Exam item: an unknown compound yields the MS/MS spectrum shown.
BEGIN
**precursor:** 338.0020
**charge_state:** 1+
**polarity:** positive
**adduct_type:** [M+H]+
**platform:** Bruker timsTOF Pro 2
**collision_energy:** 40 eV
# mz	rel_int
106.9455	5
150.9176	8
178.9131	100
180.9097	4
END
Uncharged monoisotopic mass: 336.9942. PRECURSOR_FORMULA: C12H14Cl2NO4S+. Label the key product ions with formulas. 178.9131 C5HCl2OS+, 150.9176 C4HCl2S+. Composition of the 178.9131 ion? C5HCl2OS+. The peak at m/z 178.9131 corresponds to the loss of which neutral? C7H13NO3. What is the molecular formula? C12H13Cl2NO4S. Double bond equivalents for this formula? 6. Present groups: carboxylic acid, amide, thiophene, aryl chloride. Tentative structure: O=C(O)CN(C(=O)c1cc(Cl)sc1Cl)C1CCOCC1.
